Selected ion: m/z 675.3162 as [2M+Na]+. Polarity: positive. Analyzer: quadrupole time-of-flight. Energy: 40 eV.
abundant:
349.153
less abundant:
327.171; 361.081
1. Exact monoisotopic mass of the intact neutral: 326.1630
2. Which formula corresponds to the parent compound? C19H22N2O3
3. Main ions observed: 349.153 C19H22N2NaO3+
